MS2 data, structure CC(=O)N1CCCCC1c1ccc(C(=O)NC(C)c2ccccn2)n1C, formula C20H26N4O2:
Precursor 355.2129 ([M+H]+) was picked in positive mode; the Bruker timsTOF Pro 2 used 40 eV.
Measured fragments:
strong (>30%): 84.0807 [C5H10N+] 233.1288 [C13H17N2O2+]
medium (5-30%): 106.0654 [C7H8N+] 108.0448 [C6H6NO+] 126.0919 [C7H12NO+] 149.0712 [C8H9N2O+]
weak (<5%): 70.0651 [C4H8N+] 150.0550
